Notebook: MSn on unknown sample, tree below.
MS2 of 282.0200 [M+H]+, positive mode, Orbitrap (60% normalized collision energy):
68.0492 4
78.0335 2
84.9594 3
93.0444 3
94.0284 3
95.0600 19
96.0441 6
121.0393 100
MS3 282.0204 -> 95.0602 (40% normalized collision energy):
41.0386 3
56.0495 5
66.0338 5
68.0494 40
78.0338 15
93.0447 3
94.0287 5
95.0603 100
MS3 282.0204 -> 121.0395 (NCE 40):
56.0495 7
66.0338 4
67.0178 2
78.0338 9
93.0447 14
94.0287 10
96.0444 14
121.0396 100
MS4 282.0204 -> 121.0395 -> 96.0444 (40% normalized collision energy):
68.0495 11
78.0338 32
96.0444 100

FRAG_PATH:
C12H10Cl2N3O+ -(C7H3Cl2NO)-> C5H7N2+
C12H10Cl2N3O+ -(C6H5Cl2N)-> C6H5N2O+
Question: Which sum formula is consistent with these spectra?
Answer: C12H9Cl2N3O
Question: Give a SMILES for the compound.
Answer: O=C(Nc1cccnc1)Nc1cc(Cl)ccc1Cl
